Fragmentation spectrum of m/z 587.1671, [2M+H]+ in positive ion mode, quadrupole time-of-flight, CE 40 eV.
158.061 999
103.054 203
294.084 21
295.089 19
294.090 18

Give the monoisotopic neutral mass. 293.0800. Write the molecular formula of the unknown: C16H11N3O3. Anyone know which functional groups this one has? benzene ring; pyridine. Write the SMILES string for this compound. O=c1oc2cccnc2n1Cc1ncc(-c2ccccc2)o1.
